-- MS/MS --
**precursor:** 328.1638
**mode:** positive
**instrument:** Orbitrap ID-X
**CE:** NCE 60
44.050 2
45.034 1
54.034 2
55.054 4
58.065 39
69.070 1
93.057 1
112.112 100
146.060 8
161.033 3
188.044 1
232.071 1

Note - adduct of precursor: [M+H]+
Write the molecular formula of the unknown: C16H20F3N3O
Translate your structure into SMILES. FC(F)(F)c1cccc(C=NNC(=O)CN2CCCCCC2)c1
